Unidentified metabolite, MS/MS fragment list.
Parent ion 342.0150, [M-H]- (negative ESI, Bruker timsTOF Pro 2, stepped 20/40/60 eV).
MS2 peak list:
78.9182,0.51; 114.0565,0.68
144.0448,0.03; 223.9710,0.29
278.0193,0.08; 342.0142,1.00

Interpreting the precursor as [M-H]- gives M = 342.0150 + 1.0073, i.e. 343.0223 Da.
Allowing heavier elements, C14H15BrFNO3 fits at +1.0 ppm (RDBE 7).
Interpretation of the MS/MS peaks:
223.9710 C9H7BrNO-, loss of C5H7FO2
114.0565 C5H8NO2-, loss of C9H6BrFO
78.9182 Br-, loss of C14H14FNO3; bromide
Assign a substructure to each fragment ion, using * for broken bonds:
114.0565 *N1CCC(C(=O)O)C1
Taken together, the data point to 1-[3-(4-bromo-2-fluorophenyl)propanoyl]pyrrolidine-3-carboxylic acid (C14H15BrFNO3; O=C(O)C1CCN(C(=O)CCc2ccc(Br)cc2F)C1).
